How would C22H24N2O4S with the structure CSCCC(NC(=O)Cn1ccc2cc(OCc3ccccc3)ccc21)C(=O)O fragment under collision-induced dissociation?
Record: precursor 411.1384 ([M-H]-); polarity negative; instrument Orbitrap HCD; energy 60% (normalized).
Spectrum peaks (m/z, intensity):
46.995 28
131.037 26
144.044 100
146.060 4
148.043 3
172.039 3
215.081 2
